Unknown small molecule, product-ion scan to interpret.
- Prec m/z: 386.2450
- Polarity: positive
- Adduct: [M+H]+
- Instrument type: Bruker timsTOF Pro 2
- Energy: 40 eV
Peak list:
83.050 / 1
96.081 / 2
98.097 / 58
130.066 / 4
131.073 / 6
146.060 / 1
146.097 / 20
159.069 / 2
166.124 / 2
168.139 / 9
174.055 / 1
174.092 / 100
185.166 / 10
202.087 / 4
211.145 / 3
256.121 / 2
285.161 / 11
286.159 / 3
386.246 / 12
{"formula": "C22H31N3O3", "smiles": "CCOc1cccc2[nH]cc(CC(=O)NC3CCN(CC4CCOC4)CC3)c12", "name": "2-(4-ethoxy-1H-indol-3-yl)-N-{1-[(oxolan-3-yl)methyl]piperidin-4-yl}acetamide"}
